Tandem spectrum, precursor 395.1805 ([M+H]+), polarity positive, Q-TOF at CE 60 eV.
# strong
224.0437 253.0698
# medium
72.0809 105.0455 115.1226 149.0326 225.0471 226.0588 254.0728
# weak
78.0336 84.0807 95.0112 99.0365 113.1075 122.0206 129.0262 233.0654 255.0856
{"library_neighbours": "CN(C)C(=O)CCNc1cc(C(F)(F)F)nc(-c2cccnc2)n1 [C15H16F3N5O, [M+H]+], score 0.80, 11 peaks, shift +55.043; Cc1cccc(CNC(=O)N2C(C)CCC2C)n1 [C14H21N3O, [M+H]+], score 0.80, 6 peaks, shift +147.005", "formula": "C18H21F3N6O", "precursor_ion": "C18H22F3N6O+", "fragments": "253.0698 C11H8F3N4+, 224.0437 C10H5F3N3+, 115.1226 C6H15N2+", "smiles": "CCN1CCN(C(=O)CNc2cc(C(F)(F)F)nc(-c3cccnc3)n2)CC1"}
